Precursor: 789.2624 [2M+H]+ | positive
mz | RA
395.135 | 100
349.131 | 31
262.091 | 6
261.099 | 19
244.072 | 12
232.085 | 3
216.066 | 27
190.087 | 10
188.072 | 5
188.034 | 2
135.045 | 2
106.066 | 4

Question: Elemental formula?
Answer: C20H18N4O5
Question: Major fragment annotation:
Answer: 395.135 C20H19N4O5+; 261.099 C12H13N4O3+; 244.072 C12H10N3O3+; 106.066 C7H8N+
Question: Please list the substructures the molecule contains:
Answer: carboxylic acid; amide; benzene ring
Question: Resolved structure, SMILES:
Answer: Cc1c(C(=O)NC(C(=O)O)c2ccccc2)nnn1-c1ccc2c(c1)OCCO2
Question: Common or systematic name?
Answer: 2-{[1-(2,3-dihydro-1,4-benzodioxin-6-yl)-5-methyl-1H-1,2,3-triazol-4-yl]formamido}-2-phenylacetic acid
Question: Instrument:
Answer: Bruker timsTOF Pro 2
Question: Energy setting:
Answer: 20/40/60 eV combined
Question: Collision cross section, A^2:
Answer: 285.4
